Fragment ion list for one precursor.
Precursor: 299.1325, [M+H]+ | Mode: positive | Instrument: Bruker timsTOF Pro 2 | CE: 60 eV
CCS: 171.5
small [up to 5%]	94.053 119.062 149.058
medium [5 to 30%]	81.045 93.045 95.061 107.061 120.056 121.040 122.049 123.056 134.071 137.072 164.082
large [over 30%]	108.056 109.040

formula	C13H16F2N4O2
smiles	Cc1nc(-c2cnn(C)c2)oc1C(=O)NC(C)C(C)(F)F
